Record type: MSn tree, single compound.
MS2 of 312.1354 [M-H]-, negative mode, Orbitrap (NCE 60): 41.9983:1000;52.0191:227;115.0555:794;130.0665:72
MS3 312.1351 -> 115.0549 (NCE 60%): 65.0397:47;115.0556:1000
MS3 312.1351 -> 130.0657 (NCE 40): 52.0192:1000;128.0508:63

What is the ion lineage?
C17H18N3O3- -(C8H11N3O3)-> C9H7-
C17H18N3O3- -(C8H10N2O3)-> C9H8N-
Composition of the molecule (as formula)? C17H19N3O3. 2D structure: CCn1ccc(CC(=O)NC2CC(C(=O)O)c3ccccc32)n1.
